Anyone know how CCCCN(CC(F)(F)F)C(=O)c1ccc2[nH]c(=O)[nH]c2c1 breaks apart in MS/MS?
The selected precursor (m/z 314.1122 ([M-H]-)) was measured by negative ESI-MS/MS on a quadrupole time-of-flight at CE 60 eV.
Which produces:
# S 30-100%
132.033, 158.036
# M 5-30%
140.025, 143.025, 168.020, 169.029, 170.037, 189.036, 217.030
# W 0-5%
131.025, 186.031, 188.027, 198.032, 210.031, 216.022, 230.038, 250.044
Ion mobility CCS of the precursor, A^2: 172.3
